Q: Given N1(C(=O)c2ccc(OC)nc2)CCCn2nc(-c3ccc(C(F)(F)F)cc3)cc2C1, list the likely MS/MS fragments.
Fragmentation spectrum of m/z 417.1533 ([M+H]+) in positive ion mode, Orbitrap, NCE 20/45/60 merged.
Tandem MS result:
80.0492	3
95.0125	7
108.0440	7
136.0391	100
138.0548	6
397.1471	2
417.1531	75
